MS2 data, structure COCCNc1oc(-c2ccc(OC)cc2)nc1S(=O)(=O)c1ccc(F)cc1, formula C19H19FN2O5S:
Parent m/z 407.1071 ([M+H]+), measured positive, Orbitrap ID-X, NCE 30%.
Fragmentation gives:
```
135.0436[100%]
142.9957[13%]
190.0733[3%]
248.1155[38%]
```
